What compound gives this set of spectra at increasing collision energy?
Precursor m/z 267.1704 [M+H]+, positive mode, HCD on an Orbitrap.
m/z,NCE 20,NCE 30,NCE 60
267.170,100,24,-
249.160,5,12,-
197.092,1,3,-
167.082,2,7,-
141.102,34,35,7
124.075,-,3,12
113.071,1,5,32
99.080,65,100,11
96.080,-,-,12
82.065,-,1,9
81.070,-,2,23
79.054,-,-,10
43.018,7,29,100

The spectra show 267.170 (C14H23N2O3+) as the strongest signal at low energy, with 43.018 (C2H3O+) taking its place at high energy.
FRAGMENTS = 249.160 C14H21N2O2+, 141.102 C7H13N2O+, 124.075 C7H10NO+, 113.071 C5H9N2O+, 99.080 C6H11O+, 96.080 C6H10N+, 81.070 C6H9+, 43.018 C2H3O+
FORMULA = C14H22N2O3
SMILES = CC1CC(C)C(C(=O)N2CCC3(CNC(=O)C3)C2)O1
